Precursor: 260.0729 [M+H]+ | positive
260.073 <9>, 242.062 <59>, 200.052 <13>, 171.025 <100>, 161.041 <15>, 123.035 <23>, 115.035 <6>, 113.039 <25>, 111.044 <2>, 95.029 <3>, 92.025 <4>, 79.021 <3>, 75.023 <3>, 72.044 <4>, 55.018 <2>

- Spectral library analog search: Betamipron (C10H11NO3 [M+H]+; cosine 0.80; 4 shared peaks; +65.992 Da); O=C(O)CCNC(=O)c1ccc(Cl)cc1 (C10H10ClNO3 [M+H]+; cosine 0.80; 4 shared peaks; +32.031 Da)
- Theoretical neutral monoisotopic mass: 259.0656
- Determine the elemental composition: C11H11F2NO4
- Key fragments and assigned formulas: 242.062 C11H10F2NO3+, 200.052 C9H8F2NO2+, 171.025 C8H5F2O2+, 115.035 C6H5F2+, 92.025 C6H4O+
- Groups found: carboxylic acid; amide; benzene ring
- Structural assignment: O=C(O)CCNC(=O)c1cccc(OC(F)F)c1
- Instrument: Orbitrap ID-X
- Collision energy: stepped or merged NCE 15/20/60
